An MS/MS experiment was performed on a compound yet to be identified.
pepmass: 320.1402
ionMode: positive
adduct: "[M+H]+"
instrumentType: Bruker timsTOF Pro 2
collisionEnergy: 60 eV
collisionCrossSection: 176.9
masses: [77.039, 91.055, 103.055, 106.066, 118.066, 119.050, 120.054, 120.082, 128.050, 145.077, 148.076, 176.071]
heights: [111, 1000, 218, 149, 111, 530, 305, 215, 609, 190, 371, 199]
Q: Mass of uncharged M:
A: 319.1321
Q: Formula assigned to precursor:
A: C19H18N3O2+
Q: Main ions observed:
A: 128.050 C9H6N+; 119.050 C8H7O+; 91.055 C7H7+
Q: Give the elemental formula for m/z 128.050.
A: C9H6N+
Q: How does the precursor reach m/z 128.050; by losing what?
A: C10H12N2O2
Q: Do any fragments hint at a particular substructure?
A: 91.055 = benzyl/tropylium, 77.039 = phenyl
Q: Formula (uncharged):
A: C19H17N3O2
Q: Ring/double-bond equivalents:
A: 13
Q: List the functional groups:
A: lactam; aniline nitrogen; benzene ring; pyridine
Q: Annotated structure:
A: CC(Nc1ccc2ccccc2n1)c1ccc2c(c1)NC(=O)CO2
